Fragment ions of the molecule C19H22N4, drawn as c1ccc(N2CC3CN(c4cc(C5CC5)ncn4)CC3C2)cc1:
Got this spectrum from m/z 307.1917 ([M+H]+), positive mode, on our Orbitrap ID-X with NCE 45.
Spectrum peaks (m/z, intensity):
44.0492   15 C2H6N+ | 120.0802   12 C8H10N+ | 121.0755   100 C7H9N2+ | 144.0802   6 C10H10N+ | 148.0864   2 C8H10N3+ | 158.0960   3 C11H12N+ | 187.1226   4 C12H15N2+ | 188.1179   2 C11H14N3+ | 307.1919   46 C19H23N4+
